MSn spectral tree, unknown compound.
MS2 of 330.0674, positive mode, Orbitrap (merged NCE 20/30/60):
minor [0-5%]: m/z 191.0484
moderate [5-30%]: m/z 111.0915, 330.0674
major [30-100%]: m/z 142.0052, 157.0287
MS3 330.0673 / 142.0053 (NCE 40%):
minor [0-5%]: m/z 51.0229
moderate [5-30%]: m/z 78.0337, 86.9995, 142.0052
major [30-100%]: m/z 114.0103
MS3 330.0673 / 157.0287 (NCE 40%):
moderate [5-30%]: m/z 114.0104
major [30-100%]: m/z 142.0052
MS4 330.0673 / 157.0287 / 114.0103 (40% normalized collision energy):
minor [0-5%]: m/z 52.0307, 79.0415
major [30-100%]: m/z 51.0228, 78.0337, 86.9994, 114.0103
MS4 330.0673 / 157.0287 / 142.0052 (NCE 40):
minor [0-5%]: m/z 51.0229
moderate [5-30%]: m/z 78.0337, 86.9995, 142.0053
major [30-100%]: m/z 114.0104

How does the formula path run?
C13H17ClN3O3S+, minus C7H12N2O2S gives C6H5ClNO+
Which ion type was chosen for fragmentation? [M+H]+. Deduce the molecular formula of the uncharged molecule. C13H16ClN3O3S. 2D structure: n1cn(C(C)C)cc1S(=O)(=O)Nc1ccc(OC)c(Cl)c1. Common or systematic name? N-(3-chloro-4-methoxyphenyl)-1-(propan-2-yl)-1H-imidazole-4-sulfonamide.
